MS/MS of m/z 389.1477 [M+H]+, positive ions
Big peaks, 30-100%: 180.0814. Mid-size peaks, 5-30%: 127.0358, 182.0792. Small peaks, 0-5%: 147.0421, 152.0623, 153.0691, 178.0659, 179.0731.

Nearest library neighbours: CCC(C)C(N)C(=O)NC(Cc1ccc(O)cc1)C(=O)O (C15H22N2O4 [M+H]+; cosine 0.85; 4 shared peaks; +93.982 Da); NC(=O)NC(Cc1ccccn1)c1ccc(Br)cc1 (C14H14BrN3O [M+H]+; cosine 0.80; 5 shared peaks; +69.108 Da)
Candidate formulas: C10H25ClN8O4S (-1.0 ppm), C21H19F3N2O2 (+1.4 ppm), C17H28Cl2F2O3 (+5.3 ppm), C21H25O5P (-9.1 ppm); 128 CHNOPSFCl formulas within 10 ppm
Provide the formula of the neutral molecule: C21H19F3N2O2
Formula, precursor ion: C21H20F3N2O2+
Assign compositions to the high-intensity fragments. 182.0792 C7H11F3NO+; 179.0731 C13H9N+; 127.0358 C7H5F2+
Translate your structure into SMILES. O=C(Cc1cccc2c1[nH]c1ccccc12)N1CC2CC1CC2(O)C(F)(F)F
Instrument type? Bruker timsTOF Pro 2
Collision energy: 60 eV
Collision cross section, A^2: 187.5
